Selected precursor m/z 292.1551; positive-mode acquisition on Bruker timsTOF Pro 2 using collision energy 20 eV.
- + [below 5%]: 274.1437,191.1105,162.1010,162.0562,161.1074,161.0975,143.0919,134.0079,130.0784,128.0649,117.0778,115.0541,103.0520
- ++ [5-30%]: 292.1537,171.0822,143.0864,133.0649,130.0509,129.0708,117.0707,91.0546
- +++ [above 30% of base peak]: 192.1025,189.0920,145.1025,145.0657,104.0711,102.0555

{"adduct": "[M+H]+", "neutral_mass": "291.1471", "precursor_ion": "C16H22NO4+", "fragments": "192.1025 C11H14NO2+; 189.0920 C12H13O2+; 145.1025 C11H13+; 145.0657 C10H9O+; 102.0555 C4H8NO2+", "diagnostic_ions": "91.0546 = benzyl/tropylium", "formula": "C16H21NO4", "rdbe": "7", "groups": "carboxylic acid, amide, benzene ring", "smiles": "CCN(CC(=O)O)C(=O)C1CCCOC1c1ccccc1"}
